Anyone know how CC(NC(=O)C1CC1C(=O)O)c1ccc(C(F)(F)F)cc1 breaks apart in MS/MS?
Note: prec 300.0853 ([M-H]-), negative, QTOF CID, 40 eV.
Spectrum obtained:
mz	rel. int.
84.044	8
110.061	11
145.027	100
151.035	5
174.068	5
236.089	13
241.072	38
256.094	10
